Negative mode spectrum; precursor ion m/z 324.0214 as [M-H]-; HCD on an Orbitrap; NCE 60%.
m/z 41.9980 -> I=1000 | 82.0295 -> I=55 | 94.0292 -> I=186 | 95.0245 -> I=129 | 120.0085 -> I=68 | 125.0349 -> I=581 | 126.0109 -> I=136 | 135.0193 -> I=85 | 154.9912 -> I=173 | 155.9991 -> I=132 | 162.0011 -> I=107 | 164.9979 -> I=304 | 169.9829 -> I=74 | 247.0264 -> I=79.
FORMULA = C13H12ClN3O3S
FRAGMENTS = 169.9829 C7H5ClNS-, 95.0245 C4H3N2O-, 41.9980 CNO-
SMILES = O=C(CSCc1cc(=O)[nH]c(=O)[nH]1)Nc1ccc(Cl)cc1
